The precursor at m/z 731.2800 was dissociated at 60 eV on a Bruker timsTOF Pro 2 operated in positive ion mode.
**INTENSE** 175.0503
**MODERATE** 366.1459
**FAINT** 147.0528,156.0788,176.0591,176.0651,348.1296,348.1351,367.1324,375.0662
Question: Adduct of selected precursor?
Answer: [2M+H]+
Question: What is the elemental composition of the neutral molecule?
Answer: C20H19N3O4
Question: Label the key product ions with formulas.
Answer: 366.1459 C20H20N3O4+, 175.0503 C9H7N2O2+
Question: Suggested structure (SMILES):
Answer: Cn1c(=O)[nH]c2ccc(C(=O)N3CC(C(=O)O)C(c4ccccc4)C3)cc21
